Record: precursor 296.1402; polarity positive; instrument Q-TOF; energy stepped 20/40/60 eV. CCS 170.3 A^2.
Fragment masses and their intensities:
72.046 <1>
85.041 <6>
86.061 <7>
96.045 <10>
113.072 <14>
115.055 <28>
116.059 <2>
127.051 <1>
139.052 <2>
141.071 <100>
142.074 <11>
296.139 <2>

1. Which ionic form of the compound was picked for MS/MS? [M+H]+
2. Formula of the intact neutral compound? C17H17N3O2
3. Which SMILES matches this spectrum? Cc1noc(C)c1NC(=O)NCc1ccc2ccccc2c1
